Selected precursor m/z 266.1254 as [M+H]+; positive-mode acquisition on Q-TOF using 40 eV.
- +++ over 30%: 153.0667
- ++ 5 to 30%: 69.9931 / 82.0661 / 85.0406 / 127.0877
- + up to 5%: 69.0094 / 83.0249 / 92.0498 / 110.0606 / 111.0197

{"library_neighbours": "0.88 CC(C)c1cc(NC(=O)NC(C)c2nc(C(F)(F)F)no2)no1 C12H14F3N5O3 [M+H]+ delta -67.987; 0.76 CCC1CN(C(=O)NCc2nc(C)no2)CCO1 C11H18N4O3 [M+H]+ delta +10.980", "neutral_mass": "265.1175", "candidate_formulas": "C11H15N5O3 (+2.4 ppm), C9H17F2N5S (+3.2 ppm), C11H23NO2S2 (+4.2 ppm), C6H15F4N5O2 (+7.3 ppm), C11H15F4N3 (-7.9 ppm); 11 CHNOPSFCl formulas within 10 ppm", "formula": "C11H15N5O3", "smiles": "Cc1noc(CNC(=O)Nc2cc(C(C)C)on2)n1"}
